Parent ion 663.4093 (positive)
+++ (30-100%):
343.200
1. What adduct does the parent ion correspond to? [2M+Na]+
2. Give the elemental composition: C18H28N2O3
3. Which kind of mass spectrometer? Bruker timsTOF Pro 2
4. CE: 40 eV
5. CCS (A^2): 257.8
